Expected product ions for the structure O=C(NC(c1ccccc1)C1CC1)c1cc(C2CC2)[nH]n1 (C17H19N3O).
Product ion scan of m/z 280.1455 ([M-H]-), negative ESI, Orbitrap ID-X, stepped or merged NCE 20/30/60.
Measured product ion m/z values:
m/z 40.0188,70;65.0140,150;66.0344,103;107.0610,488;172.0762,101;280.1449,999.
